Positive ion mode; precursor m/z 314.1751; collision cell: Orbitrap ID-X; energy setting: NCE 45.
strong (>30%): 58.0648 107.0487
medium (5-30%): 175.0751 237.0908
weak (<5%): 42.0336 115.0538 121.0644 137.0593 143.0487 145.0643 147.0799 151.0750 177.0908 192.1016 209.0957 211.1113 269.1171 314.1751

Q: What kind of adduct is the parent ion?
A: [M]+
Q: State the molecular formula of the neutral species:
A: C19H24NO3+
Q: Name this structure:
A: Lotusine
Q: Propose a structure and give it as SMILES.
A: C1C[N+](C)(C)C(Cc2ccc(O)cc2)c2cc(OC)c(O)cc21
Q: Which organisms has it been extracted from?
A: Nelumbo nucifera, Magnolia officinalis
